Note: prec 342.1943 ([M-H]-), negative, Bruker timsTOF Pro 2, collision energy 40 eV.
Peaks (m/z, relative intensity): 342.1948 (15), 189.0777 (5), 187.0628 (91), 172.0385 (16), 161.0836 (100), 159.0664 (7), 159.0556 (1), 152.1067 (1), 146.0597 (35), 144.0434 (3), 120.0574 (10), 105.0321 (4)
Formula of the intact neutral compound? C18H25N5O2. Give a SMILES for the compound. c1(C)nn(C)c2ncc(NC(=O)N3CCCC3C3CCOCC3)cc12.
